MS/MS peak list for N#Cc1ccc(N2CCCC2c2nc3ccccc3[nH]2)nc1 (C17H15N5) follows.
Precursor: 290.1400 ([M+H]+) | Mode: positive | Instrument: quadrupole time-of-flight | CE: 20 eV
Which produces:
# m/e | Abund | label
119.0608 | 32 | C7H7N2+
171.0923 | 58 | C11H11N2+
172.0878 | 74 | C10H10N3+
290.1408 | 100 | C17H16N5+
Ion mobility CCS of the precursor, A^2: 171.8
